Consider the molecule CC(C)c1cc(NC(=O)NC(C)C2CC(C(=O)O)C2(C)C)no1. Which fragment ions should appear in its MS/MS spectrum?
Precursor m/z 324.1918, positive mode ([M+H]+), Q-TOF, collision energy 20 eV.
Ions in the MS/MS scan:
- major: 170.0930
- moderate: 109.1014,127.0869,153.0664,154.1234,306.1823,324.1920
- minor: 101.0597
CCS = 181.7
